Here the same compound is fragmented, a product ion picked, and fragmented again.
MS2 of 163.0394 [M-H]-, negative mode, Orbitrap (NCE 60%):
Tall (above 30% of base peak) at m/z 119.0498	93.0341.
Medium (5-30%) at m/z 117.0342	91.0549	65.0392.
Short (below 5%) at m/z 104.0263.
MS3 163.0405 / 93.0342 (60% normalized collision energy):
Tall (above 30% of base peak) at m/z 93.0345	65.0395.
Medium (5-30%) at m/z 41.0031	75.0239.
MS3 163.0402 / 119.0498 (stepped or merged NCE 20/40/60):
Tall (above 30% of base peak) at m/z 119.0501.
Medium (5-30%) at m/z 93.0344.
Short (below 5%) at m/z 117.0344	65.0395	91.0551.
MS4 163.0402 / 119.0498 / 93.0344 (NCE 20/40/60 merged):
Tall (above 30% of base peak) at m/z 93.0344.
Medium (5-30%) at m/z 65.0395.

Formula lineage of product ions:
C9H7O3-, minus C3H2O2 gives C6H5O-
C9H7O3-, minus CO2 gives C8H7O-, minus C2H2 gives C6H5O-
FORMULA: C9H8O3
CLASS: Phenylpropanoids and polyketides > Cinnamic acids and derivatives > Hydroxycinnamic acids and derivatives
NP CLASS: Shikimates and Phenylpropanoids / Phenylpropanoids (C6-C3)
SMILES: O=C(O)C=Cc1ccc(O)cc1
NAME: p-coumaric acid
REPORTED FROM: Olea europaea, Vitis vinifera and others
